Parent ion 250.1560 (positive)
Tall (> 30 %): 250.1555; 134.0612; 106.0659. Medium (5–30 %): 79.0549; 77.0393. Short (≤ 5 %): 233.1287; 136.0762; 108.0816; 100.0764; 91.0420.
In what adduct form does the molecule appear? [M+H]+
Formulas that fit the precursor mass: C10H20FN3O3 (-0.6 ppm), C12H24ClNO2 (-3.3 ppm), C13H19N3O2 (+4.0 ppm), C8H20ClN7 (+7.4 ppm), C10H23N3O2S (-9.5 ppm); 6 CHNOPSFCl formulas within 10 ppm
Neutral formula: C13H19N3O2
Which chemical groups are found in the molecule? amide, primary amine, pyridine, morpholine
Structure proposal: Cc1ccc(C(=O)N2CCOC(CN)C2)c(C)n1
Instrument: Bruker timsTOF Pro 2
Which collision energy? stepped 20/40/60 eV
